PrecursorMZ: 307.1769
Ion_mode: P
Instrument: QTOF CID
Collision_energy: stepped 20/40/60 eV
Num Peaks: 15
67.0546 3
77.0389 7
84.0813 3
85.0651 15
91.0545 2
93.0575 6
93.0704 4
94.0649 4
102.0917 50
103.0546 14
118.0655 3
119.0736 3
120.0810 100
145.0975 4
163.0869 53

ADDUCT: [M+H]+
NEUTRAL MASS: 306.1692
CANDIDATE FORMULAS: C15H22N4O3 (+1.4 ppm), C10H22F4N4O2 (+5.7 ppm), C14H26O7 (+5.8 ppm), C13H19FN8 (-6.7 ppm), C15H25ClF2N2 (+7.2 ppm); 15 CHNOPSFCl formulas within 10 ppm
FORMULA: C15H22N4O3
FRAGMENTS: 163.0869 C9H11N2O+; 120.0810 C8H10N+; 103.0546 C8H7+; 102.0917 C5H12NO+; 85.0651 C5H9O+
DIAGNOSTIC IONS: 77.0389 = phenyl
SMILES: CC(NC(=O)NCC1CCCO1)c1ccc(NC(N)=O)cc1
